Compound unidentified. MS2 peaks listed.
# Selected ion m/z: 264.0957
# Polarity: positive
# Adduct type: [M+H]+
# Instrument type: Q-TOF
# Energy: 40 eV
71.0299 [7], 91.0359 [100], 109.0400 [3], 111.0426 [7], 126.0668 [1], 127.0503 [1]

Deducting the [M+H]+ adduct from the precursor gives 264.0957 - 1.0073 = 263.0884 Da.
Candidates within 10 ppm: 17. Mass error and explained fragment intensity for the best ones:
C11H16F2NO2P -0.9 ppm, 99%
C10H12F3N3O2 +1.0 ppm, 100%
C13H11F2N3O +5.3 ppm, 99%
Most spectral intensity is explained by C10H12F3N3O2; it sits at +1.0 ppm with RDBE 5.
Product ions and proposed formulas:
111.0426 C4H6F3+, loss of C6H7N3O2
109.0400 C5H5N2O+, loss of C5H8F3NO
91.0359 C4H5F2+, loss of C6H8FN3O2
71.0299 C4H4F+, loss of C6H9F2N3O2
Fragments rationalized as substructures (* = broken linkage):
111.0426 *C(C)(C)C(F)(F)F
109.0400 *c1nccn(C)c1=O
Compound: Cn1ccnc(NC(=O)C(C)(C)C(F)(F)F)c1=O; Formula: C10H12F3N3O2
